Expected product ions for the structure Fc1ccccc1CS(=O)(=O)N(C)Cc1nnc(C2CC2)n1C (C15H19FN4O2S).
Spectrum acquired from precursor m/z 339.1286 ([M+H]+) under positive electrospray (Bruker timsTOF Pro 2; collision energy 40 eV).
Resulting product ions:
strong (>30%): 109.045 [C7H6F+]
medium (5-30%): 122.071 [C6H8N3+] 136.087 [C7H10N3+] 137.095 151.098 [C7H11N4+] 232.124
weak (<5%): 83.029 165.114 [C8H13N4+]
CCS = 173.6
